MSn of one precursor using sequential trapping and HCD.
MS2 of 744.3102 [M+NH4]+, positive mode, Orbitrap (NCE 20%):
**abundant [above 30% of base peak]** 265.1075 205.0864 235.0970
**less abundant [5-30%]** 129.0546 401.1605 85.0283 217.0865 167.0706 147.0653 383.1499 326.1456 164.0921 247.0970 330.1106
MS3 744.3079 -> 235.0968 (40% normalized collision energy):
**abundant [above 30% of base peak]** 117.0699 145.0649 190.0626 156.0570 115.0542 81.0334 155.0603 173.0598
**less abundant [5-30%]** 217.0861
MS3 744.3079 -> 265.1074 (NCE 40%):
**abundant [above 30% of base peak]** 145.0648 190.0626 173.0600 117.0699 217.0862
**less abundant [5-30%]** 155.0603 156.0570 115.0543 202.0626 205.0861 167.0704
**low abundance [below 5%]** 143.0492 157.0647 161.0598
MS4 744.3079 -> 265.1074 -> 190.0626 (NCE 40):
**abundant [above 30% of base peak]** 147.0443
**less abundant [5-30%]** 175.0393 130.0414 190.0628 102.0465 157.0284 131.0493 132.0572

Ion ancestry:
C34H50NO17+ -(C21H35NO13)-> C13H15O4+
C34H50NO17+ -(C20H33NO12)-> C14H17O5+ -(C3H7O2)-> C11H10O3+
Question: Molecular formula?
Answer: C34H46O17
Question: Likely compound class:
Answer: Lignans, neolignans and related compounds > Lignan glycosides
Question: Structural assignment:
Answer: O1C(C)C(O)C(O)C(O)C1OC1C(Oc2c(OC)cc(C3OCC4C(c5cc(OC)c(O)c(OC)c5)OCC34)cc2OC)OC(CO)C(O)C1O
